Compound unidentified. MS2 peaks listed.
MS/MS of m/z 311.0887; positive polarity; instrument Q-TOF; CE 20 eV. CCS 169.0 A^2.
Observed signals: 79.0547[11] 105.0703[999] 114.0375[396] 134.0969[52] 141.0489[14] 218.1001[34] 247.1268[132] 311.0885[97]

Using [M+H]+, the arithmetic 311.0887 - 1.0073 gives 310.0814 Da for M.
10 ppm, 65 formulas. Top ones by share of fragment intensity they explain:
C14H18N2O2S2 +1.5 ppm, 100%
C11H16F2N2O4S +5.0 ppm, 98%
C11H17ClF2N4S -5.3 ppm, 92%
The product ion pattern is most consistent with C14H18N2O2S2 (mass error +1.5 ppm, RDBE 7).
Here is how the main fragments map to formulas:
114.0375 C5H8NS+, loss of C9H11NO2S
105.0703 C8H9+, loss of C6H10N2O2S2
Annotated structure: N-[2-(5-methyl-1,3-thiazol-2-yl)ethyl]-1-(2-methylphenyl)methanesulfonamide (C14H18N2O2S2), Cc1cnc(CCNS(=O)(=O)Cc2ccccc2C)s1
